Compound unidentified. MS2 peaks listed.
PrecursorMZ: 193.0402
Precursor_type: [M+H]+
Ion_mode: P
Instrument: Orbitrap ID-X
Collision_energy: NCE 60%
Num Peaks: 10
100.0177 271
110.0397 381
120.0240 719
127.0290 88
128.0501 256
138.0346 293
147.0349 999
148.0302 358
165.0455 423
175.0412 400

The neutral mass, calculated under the [M+H]+ assumption, is 193.0402 - 1.0073 = 192.0329 Da.
5 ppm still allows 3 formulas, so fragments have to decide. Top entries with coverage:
C4H6ClFN6 +1.4 ppm, 6%
C12H4N2O +2.9 ppm, 17%
C9H5FN2O2 -3.0 ppm, 76%
The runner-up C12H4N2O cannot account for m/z 147.0349, which C9H5FN2O2 explains as C8H4FN2+.
Looks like C9H5FN2O2 is the answer: fragments fit, -3.0 ppm, RDBE 8.
Explaining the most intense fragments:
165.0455 C8H6FN2O+, loss of carbon monoxide (CO)
147.0349 C8H4FN2+, loss of formic acid (or H2O + CO) (CH2O2)
127.0290 C8H3N2+, loss of CH3FO2
Which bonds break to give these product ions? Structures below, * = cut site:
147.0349 *c1cc(F)cc2nccnc12
127.0290 *c1cc(*)c2nccnc2c1
Everything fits O=C(O)c1cc(F)cc2nccnc12, a C9H5FN2O2 molecule.
